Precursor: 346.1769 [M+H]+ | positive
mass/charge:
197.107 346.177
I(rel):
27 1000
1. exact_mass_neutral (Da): 345.1702
2. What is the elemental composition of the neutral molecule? C19H19N7
3. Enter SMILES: Cc1cc(N2CCC(c3ccc4cccnc4n3)CC2)n2ncnc2n1
4. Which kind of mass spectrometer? Orbitrap ID-X
5. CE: NCE 20%
